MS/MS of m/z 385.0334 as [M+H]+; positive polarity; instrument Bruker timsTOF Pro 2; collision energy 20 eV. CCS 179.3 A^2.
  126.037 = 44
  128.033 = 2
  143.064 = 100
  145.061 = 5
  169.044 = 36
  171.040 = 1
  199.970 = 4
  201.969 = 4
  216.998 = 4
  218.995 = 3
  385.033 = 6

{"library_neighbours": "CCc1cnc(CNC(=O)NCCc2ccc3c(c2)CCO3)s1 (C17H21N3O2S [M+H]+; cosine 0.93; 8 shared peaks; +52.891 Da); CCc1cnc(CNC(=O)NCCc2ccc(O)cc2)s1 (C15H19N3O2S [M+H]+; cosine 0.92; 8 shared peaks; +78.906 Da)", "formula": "C14H17BrN4O2S", "groups": "methoxy, urea, pyridine, thiazole, aryl bromide", "name": "1-[(5-bromo-2-methoxypyridin-3-yl)methyl]-3-[(2-ethyl-1,3-thiazol-4-yl)methyl]urea", "smiles": "n1c(CNC(=O)NCc2cc(Br)cnc2OC)csc1CC"}
